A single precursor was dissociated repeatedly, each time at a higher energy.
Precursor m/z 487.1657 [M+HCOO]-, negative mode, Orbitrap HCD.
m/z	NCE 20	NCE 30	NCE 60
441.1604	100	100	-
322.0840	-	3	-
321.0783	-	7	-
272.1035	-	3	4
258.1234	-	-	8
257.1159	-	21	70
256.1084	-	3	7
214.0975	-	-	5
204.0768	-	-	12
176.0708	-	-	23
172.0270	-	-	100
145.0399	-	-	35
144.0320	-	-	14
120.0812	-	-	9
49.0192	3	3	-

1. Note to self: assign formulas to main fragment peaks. 441.1604 C22H25N4O4S-
2. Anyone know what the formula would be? C22H26N4O4S
3. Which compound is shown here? N,2-DIMETHYL-N-(4-METHYLPHENYL)-5-[4-(PIPERIDINE-1-CARBONYL)-1H-PYRAZOL-5-YL]FURAN-3-SULFONAMIDE
4. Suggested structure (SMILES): Cc1ccc(N(C)S(=O)(=O)c2cc(-c3[nH]ncc3C(=O)N3CCCCC3)oc2C)cc1
